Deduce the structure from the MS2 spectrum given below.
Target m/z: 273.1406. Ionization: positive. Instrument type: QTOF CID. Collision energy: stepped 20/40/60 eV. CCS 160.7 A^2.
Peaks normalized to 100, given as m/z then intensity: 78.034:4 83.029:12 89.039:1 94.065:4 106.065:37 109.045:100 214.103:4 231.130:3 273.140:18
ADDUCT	[M+H]+
NEUTRAL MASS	272.1325
PRECURSOR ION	C16H18FN2O+
DIAGNOSTIC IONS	109.045 = fluorobenzyl
FORMULA	C16H17FN2O
RDBE	9
SMILES	c1(CN(CCc2ccccn2)C(C)=O)ccc(F)cc1
NAME	N-[(4-fluorophenyl)methyl]-N-[2-(pyridin-2-yl)ethyl]acetamide
